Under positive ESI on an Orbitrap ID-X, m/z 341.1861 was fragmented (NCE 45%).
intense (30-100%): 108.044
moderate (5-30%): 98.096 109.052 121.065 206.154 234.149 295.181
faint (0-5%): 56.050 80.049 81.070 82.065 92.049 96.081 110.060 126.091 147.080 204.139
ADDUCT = [M+H]+
FORMULA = C20H24N2O3
SMILES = COc1ccc(CC2CCN(C(=O)C(O)c3cccnc3)CC2)cc1
